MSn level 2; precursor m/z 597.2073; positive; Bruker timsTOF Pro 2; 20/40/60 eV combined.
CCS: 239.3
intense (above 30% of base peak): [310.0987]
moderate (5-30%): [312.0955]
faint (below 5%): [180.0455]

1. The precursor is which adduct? [2M+Na]+
2. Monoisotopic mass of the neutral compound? 287.1092
3. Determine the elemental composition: C15H17N3OS
4. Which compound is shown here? 3-(phthalazin-1-ylsulfanyl)-1-(propan-2-yl)pyrrolidin-2-one
5. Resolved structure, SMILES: CC(C)N1CCC(Sc2nncc3ccccc23)C1=O
